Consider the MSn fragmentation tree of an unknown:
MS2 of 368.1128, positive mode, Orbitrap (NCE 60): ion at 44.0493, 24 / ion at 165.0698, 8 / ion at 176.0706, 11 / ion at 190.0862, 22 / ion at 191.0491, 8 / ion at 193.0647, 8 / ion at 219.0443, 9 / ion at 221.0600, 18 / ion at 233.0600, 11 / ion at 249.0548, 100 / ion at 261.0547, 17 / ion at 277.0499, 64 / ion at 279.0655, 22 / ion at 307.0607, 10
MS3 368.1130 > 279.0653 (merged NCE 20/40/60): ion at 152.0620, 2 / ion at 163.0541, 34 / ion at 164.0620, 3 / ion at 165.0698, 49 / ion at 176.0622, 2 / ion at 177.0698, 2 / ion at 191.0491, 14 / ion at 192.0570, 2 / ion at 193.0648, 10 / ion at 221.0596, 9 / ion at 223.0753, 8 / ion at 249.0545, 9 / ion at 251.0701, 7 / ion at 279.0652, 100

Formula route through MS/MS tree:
C20H18NO6+ -(C3H7NO2)-> C17H11O4+
Which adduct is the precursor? [M+H]+. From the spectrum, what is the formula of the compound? C20H17NO6. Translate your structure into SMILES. CN1CCc2cc3c(cc2C1C1OC(=O)c2c1ccc1c2OCO1)OCO3. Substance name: bicuculline.
